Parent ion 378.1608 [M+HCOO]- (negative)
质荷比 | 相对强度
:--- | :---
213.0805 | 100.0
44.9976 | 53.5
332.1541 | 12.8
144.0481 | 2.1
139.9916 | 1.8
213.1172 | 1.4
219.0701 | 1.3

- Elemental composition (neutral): C16H23N5OS
- SMILES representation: Cc1ccc(CNn2cnnc2SCC(=O)NC(C)(C)C)cc1
- Instrument: Orbitrap ID-X
- Energy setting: NCE 20
